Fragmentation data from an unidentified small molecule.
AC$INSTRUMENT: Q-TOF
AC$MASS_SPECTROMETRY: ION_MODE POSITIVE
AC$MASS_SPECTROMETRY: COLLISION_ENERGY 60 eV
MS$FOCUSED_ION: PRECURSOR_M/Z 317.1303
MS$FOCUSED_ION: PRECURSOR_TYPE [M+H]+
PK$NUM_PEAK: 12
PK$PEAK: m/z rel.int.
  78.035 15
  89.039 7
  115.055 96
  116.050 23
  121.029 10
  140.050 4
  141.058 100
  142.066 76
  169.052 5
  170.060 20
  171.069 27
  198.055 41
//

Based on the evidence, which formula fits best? C17H17FN2O3. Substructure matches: amide, alcohol, benzene ring, pyridine, pyrrolidine. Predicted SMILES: O=C(c1ccc(Oc2cccnc2)cc1)N1CC(F)CC1CO.
